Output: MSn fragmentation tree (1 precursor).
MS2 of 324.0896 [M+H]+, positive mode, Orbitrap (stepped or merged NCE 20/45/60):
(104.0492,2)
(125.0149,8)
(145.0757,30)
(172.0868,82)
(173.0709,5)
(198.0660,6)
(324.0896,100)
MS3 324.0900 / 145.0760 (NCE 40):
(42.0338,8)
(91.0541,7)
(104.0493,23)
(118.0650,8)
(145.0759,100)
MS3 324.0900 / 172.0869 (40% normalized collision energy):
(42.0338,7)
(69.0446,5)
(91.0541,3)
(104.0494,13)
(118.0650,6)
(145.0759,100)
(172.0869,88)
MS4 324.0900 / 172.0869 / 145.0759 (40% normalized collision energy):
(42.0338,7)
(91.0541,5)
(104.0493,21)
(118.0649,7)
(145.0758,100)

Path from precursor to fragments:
C18H15ClN3O+, minus C8H5ClO gives C10H10N3+, minus CHN gives C9H9N2+
Which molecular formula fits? C18H14ClN3O. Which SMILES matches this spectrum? O=C(Cc1ccc(Cl)cc1)Nc1cnc(-c2ccccc2)nc1.
